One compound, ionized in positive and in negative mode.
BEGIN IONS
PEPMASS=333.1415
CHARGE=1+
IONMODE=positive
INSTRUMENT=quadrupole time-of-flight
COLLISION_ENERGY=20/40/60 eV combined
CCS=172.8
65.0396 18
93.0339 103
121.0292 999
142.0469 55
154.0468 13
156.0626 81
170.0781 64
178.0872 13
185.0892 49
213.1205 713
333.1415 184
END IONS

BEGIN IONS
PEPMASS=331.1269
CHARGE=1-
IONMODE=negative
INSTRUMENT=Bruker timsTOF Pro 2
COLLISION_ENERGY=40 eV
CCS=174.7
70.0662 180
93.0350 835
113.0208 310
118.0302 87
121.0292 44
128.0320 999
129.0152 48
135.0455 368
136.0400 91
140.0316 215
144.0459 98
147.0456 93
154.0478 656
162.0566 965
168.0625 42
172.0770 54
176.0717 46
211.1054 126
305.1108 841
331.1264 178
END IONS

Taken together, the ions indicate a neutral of 332.1342 from 333.1415 as [M+H]+, 332.1342 from 331.1269 as [M-H]-.
1. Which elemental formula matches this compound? C18H18F2N2O2
2. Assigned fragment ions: from the [M-H]- precursor, 305.1108 C16H15F2N2O2-; 162.0566 C9H8NO2-; 154.0478 C8H6F2N-; 128.0320 C6H4F2N-; 93.0350 C6H5O-
3. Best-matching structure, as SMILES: C1CN(c2ccc(F)c(F)c2)CCCN1C(=O)c1ccccc1O
4. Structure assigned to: 2-[4-(3,4-difluorophenyl)-1,4-diazepane-1-carbonyl]phenol
